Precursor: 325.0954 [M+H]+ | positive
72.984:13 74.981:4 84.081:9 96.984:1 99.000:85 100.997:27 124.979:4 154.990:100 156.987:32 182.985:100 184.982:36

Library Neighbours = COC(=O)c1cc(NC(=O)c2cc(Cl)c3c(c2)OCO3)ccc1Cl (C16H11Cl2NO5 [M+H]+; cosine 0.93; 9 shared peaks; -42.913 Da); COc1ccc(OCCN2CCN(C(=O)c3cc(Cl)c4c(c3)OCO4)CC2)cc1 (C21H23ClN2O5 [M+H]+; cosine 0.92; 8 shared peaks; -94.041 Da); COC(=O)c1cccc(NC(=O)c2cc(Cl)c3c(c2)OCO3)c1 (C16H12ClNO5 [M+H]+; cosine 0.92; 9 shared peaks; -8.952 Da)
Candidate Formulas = C15H17ClN2O4 (+1.4 ppm), C12H19F2N2O2PS (+2.6 ppm), C13H21FO4S2 (+4.9 ppm), C8H11F3N8O3 (-7.7 ppm), C15H18Cl2N4 (-8.4 ppm); 72 CHNOPSFCl formulas within 10 ppm
Formula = C15H17ClN2O4
Groups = amide; benzene ring; piperidine; aryl chloride
Smiles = O1COc2cc(C(=O)N3CCCCC3CC(N)=O)cc(Cl)c21
Instrument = Bruker timsTOF Pro 2
Collision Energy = 60 eV
Ccs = 172.7
